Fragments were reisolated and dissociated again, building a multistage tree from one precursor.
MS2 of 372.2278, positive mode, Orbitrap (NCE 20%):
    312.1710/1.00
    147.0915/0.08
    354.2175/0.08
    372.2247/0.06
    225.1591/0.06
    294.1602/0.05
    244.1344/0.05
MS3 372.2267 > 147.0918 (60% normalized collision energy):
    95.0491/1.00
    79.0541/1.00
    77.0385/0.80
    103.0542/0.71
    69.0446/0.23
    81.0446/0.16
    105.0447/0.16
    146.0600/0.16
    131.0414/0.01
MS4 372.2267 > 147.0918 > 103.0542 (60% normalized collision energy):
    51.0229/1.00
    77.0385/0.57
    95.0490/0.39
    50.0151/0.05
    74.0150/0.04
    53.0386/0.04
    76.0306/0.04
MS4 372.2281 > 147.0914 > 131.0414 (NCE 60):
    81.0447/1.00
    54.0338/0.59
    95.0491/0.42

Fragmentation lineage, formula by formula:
C21H30N3O3+ -(C12H19NO3)-> C9H11N2+ -(CH4N2)-> C8H7+
1. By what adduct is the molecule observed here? [M+H]+
2. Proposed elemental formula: C21H29N3O3
3. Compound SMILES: CC(C)OCc1ccccc1CC(=O)NC1CC(Cn2cccn2)CC1O
